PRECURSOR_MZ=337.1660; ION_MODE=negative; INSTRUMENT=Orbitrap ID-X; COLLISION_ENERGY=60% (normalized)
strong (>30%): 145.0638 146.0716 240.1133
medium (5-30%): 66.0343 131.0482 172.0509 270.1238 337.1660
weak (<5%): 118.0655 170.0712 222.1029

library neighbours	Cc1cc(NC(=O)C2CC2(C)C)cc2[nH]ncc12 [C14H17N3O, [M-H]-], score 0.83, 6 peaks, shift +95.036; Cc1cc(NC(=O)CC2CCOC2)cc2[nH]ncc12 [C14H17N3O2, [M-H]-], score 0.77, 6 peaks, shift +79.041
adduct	[M-H]-
formula	C19H22N4O2
smiles	Cc1nc2ccc(NC(=O)CC3(n4cccc4)CCOCC3)cc2[nH]1
